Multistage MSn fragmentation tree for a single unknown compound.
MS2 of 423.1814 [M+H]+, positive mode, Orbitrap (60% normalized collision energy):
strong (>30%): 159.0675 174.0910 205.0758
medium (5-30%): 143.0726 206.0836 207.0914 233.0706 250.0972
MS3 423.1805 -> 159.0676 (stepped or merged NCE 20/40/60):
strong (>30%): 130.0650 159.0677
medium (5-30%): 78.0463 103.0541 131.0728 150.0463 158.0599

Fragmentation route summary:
C26H23N4O2+ -(C16H14N3O)-> C10H9NO+
Molecular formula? C26H22N4O2
Chemotaxonomic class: Quinolines and derivatives
Give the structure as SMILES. COc1ccc2[nH]cc(CCNC(=O)c3cc(-c4ccccn4)nc4ccccc34)c2c1
What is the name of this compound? N-[2-(5-METHOXY-1H-INDOL-3-YL)ETHYL]-2-(PYRIDIN-2-YL)QUINOLINE-4-CARBOXAMIDE
